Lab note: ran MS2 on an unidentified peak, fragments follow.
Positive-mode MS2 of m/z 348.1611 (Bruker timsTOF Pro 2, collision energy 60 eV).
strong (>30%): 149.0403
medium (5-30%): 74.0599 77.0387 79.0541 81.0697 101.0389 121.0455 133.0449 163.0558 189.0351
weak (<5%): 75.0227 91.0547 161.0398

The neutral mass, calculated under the [M+H]+ assumption, is 348.1611 - 1.0073 = 347.1538 Da.
Of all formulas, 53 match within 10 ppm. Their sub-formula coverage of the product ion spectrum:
C12H22FN7O2S -0.4 ppm, 99%
C19H22FNO4 +1.5 ppm, 100%
C20H18FN5 -2.3 ppm, 96%
C17H19F2N5O -5.6 ppm, 96%
The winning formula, C19H22FNO4, shows a +1.5 ppm deviation and RDBE 9.
Diagnostic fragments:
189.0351 C11H6FO2+, loss of C8H17NO2
149.0403 C9H6FO+, loss of C10H17NO3
133.0449 C9H6F+, loss of C10H17NO4
101.0389 C8H5+, loss of C11H18FNO4
79.0541 C6H7+, loss of C13H16FNO4
77.0387 C6H5+, loss of C13H18FNO4; phenyl
74.0599 C3H8NO+, loss of C16H15FO3
Assign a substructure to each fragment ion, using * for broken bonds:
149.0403 *Cc1coc2cc(F)ccc12
Final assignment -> 1-{3,7-dioxa-10-azaspiro[5.6]dodecan-10-yl}-2-(6-fluoro-1-benzofuran-3-yl)ethan-1-one, C19H22FNO4, O=C(Cc1coc2cc(F)ccc12)N1CCOC2(CCOCC2)CC1
Exact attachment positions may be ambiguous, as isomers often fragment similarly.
